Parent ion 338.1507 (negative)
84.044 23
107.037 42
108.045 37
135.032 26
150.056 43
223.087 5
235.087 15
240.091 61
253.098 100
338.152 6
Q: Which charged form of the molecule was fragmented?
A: [M-H]-
Q: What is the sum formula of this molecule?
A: C19H21N3O3
Q: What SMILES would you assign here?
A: Cc1ccc(C(=O)NC(CN2CCCC2=O)c2ccccc2)c(=O)[nH]1
Q: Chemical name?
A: 6-methyl-2-oxo-N-[2-(2-oxopyrrolidin-1-yl)-1-phenylethyl]-1,2-dihydropyridine-3-carboxamide
Q: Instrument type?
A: Bruker timsTOF Pro 2
Q: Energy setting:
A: 40 eV
Q: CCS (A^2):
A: 196.3
